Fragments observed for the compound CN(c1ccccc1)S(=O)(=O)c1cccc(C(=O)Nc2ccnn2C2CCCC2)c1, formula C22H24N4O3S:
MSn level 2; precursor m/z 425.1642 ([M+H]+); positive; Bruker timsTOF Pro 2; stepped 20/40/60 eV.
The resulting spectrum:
s, over 30%: 106.0654 107.0732. m, 5 to 30%: 169.0638 187.0745 275.1297 357.1024 425.1655. w, up to 5%: 77.0387 167.0736 182.0967 210.0918 293.1397 359.1021.
CCS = 198.0
